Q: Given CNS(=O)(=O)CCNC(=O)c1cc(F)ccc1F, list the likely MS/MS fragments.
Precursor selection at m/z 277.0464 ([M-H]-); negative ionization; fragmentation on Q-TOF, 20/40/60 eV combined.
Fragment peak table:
63.9636 [9] "O2S-", 64.9711 [9] "HO2S-", 73.0086 [2] "C6H-", 92.9891 [4] "CH3NO2S-", 93.0016 [2] "C2H5O2S-", 93.0148 [13] "C6H2F-", 93.9973 [100] "CH4NO2S-", 108.0127 [5] "C2H6NO2S-", 113.0201 [7] "C6H3F2-", 163.0181 [32] "C4H7N2O3S-", 182.0423 [2] "C9H6F2NO-", 277.0469 [36] "C10H11F2N2O3S-"
